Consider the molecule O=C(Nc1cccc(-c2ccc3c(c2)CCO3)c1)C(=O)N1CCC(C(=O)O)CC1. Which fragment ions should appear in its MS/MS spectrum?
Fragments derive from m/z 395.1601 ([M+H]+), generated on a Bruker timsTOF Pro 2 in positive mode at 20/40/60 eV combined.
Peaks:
[67.055,8.4] C5H7+, [82.066,2.9] C5H8N+, [84.081,27.6] C5H10N+, [110.061,32.9] C6H8NO+, [112.076,12.9] C6H10NO+, [113.060,2.5] C6H9O2+, [128.071,27.6] C6H10NO2+, [130.087,3.0] C6H12NO2+,
[138.055,6.9] C7H8NO2+, [152.062,4.1] C12H8+, [156.066,100.0] C7H10NO3+, [165.070,3.4] C13H9+, [167.086,3.1] C13H11+, [195.080,13.5] C14H11O+, [212.107,4.0] C14H14NO+, [238.087,5.1] C15H12NO2+,
[295.108,2.6] C17H15N2O3+, [349.155,35.5] C21H21N2O3+, [377.150,12.4] C22H21N2O4+, [395.160,15.7] C22H23N2O5+
